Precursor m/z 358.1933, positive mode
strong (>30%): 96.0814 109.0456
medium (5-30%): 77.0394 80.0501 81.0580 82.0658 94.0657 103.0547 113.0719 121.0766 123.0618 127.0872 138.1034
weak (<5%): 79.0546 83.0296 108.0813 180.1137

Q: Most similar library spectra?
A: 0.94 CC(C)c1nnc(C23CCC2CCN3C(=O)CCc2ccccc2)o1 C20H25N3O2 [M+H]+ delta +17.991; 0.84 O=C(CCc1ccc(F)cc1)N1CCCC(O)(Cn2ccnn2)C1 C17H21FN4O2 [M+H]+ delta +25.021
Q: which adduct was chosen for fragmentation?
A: [M+H]+
Q: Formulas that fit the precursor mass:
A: C20H24FN3O2 (+2.2 ppm), C10H22F3N9O2 (+3.3 ppm), C15H24F5N3O (+5.8 ppm), C18H32NO2PS (-8.7 ppm), C25H24FN (-9.1 ppm); 47 CHNOPSFCl formulas within 10 ppm
Q: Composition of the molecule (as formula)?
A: C20H24FN3O2
Q: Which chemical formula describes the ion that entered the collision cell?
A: C20H25FN3O2+
Q: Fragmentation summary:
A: 109.0456 C7H6F+; 96.0814 C6H10N+; 82.0658 C5H8N+
Q: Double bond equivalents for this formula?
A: 10
Q: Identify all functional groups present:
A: amide; benzene ring; pyrrolidine; aryl fluoride
Q: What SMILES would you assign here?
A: CC(C)c1nnc(C23CCC2CCN3C(=O)CCc2ccc(F)cc2)o1
Q: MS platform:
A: Bruker timsTOF Pro 2
Q: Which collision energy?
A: 60 eV
Q: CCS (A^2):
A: 179.9
